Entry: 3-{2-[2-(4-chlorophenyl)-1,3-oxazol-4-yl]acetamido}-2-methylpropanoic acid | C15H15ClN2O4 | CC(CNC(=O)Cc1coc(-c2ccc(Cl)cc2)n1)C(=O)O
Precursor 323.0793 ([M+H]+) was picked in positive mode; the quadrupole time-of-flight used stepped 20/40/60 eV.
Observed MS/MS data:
86.0613 3
101.0394 9
102.0473 19
104.0717 3
111.0003 9
137.0162 94
138.9970 24
164.0272 22
192.0218 22
219.0329 6
220.0171 100
238.0275 6
249.0436 29
288.0432 11
305.0695 64
323.0806 45
Ion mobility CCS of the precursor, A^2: 177.1
